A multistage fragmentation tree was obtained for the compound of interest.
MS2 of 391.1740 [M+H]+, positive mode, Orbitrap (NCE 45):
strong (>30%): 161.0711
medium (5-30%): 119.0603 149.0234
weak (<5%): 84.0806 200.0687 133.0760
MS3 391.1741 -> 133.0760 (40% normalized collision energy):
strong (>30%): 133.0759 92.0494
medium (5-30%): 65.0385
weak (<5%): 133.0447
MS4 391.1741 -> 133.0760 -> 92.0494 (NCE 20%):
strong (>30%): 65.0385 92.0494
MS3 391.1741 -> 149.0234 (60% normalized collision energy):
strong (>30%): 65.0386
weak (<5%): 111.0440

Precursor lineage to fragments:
C20H22F3N4O+ -(C12H13F3N2O)-> C8H9N2+ -(C2H3N)-> C6H6N+
Formula	C20H21F3N4O
Name	Flibanserin
Smiles	O=c1[nH]c2ccccc2n1CCN1CCN(c2cccc(C(F)(F)F)c2)CC1
